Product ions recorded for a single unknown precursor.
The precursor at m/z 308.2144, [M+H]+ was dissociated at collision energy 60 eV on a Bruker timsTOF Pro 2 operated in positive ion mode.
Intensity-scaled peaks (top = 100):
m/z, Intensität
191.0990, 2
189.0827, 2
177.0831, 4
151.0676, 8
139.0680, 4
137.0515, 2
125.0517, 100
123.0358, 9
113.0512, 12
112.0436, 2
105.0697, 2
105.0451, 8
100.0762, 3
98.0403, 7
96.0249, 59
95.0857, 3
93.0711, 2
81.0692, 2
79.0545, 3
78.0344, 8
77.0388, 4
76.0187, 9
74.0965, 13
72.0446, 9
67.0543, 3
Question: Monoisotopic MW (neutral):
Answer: 307.2060
Question: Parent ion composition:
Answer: C17H27FN3O+
Question: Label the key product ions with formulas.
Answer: 125.0517 C6H6FN2+, 123.0358 C6H4FN2+, 113.0512 C5H6FN2+, 96.0249 C5H3FN+, 74.0965 C4H12N+
Question: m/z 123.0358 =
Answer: C6H4FN2+
Question: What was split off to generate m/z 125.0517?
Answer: C11H21NO
Question: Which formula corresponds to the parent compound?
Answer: C17H26FN3O
Question: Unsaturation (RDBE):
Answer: 6
Question: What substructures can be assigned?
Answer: amide; aniline nitrogen; pyridine; piperidine; aryl fluoride
Question: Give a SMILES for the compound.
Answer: CCN(CC)C(=O)CCC1CCN(c2ncccc2F)CC1
Question: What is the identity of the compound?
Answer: N,N-diethyl-3-[1-(3-fluoropyridin-2-yl)piperidin-4-yl]propanamide
